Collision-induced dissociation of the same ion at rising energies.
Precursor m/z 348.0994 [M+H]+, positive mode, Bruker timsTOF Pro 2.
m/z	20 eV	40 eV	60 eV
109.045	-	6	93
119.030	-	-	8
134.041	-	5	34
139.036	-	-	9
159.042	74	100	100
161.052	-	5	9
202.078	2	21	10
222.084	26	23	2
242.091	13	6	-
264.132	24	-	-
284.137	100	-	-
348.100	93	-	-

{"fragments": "159.042 C8H6F3+", "formula": "C14H16F3N3O2S", "name": "3-methyl-4-propyl-5-{[2-(trifluoromethyl)phenyl]methanesulfonyl}-4H-1,2,4-triazole", "smiles": "Cc1nnc(S(=O)(=O)Cc2ccccc2C(F)(F)F)n1CCC"}
